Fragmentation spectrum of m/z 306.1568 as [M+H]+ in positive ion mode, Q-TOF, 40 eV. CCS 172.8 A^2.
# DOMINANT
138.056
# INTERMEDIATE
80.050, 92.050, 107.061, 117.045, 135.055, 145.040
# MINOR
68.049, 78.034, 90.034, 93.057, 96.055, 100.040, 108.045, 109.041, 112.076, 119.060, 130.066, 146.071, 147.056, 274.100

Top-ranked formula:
C14H19N5O3
Connectivity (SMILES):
c1[nH]nnc1C1CN(C(=O)c2cc(C(C)C)on2)CC1OC
